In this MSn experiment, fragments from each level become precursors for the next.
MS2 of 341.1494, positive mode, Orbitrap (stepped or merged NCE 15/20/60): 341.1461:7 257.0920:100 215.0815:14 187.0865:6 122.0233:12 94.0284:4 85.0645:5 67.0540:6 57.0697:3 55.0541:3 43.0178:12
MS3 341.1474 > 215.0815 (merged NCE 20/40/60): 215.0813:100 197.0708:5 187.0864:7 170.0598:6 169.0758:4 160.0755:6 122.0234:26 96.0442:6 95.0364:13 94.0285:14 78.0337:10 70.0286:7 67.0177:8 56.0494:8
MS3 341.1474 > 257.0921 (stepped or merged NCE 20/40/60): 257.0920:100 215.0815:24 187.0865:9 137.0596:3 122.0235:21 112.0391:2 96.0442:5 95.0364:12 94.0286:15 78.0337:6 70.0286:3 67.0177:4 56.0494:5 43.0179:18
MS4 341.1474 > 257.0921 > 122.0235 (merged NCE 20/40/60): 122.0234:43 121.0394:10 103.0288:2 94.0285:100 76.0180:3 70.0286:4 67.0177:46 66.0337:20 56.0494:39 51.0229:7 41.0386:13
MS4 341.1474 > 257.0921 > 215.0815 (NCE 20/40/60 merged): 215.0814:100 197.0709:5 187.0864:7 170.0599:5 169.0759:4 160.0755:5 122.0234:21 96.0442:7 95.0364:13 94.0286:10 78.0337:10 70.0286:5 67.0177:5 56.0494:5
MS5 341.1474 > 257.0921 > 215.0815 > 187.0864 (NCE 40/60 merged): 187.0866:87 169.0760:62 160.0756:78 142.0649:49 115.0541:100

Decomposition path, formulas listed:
C19H21N2O4+ -(C7H10O2)-> C12H11N2O2+
C19H21N2O4+ -(C5H8O)-> C14H13N2O3+ -(C8H9NO)-> C6H4NO2+
C19H21N2O4+ -(C5H8O)-> C14H13N2O3+ -(C2H2O)-> C12H11N2O2+ -(CO)-> C11H11N2O+
So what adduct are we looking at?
[M+H]+
Deduce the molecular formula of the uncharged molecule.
C19H20N2O4
Give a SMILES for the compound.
CC(=O)c1ccc(NC(=O)c2ccnc(OC3CCOCC3)c2)cc1
Which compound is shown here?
N-(4-acetylphenyl)-2-(oxan-4-yloxy)pyridine-4-carboxamide
